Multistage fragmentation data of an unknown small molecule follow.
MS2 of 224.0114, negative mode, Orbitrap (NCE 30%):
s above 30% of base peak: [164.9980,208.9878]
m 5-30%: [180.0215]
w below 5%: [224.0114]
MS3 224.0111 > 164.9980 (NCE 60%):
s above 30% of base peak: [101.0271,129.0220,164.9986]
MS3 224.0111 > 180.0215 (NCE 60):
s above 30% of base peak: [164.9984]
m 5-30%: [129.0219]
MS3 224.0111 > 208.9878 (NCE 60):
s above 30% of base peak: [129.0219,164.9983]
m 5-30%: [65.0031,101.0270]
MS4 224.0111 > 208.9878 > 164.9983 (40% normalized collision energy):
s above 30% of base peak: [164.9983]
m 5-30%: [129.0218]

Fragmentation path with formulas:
C10H7ClNO3- -(C2H3O2)-> C8H4ClNO-
C10H7ClNO3- -(CO2)-> C9H7ClNO-
C10H7ClNO3- -(CH3)-> C9H4ClNO3- -(CO2)-> C8H4ClNO-
{"adduct": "[M-H]-", "formula": "C10H8ClNO3", "smiles": "COc1cc2c(C(=O)O)c[nH]c2cc1Cl"}
